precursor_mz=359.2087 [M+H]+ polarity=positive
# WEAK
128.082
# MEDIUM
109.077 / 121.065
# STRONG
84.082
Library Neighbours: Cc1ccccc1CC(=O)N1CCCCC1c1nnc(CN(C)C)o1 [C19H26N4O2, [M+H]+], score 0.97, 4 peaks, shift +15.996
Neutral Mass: 358.2005
Formula: C19H26N4O3
Groups: amide, methoxy, tertiary amine, benzene ring, piperidine
Smiles: COc1ccc(CC(=O)N2CCCCC2c2nnc(CN(C)C)o2)cc1
Instrument: Bruker timsTOF Pro 2
Collision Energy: 40 eV
Ccs: 179.8
